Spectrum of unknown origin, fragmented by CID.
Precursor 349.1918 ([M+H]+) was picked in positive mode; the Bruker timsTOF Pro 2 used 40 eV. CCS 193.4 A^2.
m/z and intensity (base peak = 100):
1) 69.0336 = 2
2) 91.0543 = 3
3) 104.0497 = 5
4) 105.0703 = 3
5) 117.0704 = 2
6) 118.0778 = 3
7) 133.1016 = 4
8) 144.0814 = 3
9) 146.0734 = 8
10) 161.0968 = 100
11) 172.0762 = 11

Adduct [M+H]+ -> M = 349.1918 - 1.0073 = 348.1845 Da
41 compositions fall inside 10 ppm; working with C22H24N2O2 (+2.1 ppm; RDBE 12).
Assigned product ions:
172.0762 C11H10NO+, loss of C11H15NO
161.0968 C11H13O+, loss of C11H12N2O
146.0734 C10H10O+, loss of C12H15N2O
133.1016 C10H13+, loss of C12H12N2O2
118.0778 C9H10+, loss of C13H15N2O2
104.0497 C7H6N+, loss of C15H19NO2
Candidate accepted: c1cc(C(=O)NCCc2coc(-c3ccccc3)n2)ccc1C(C)(C)C, C22H24N2O2.
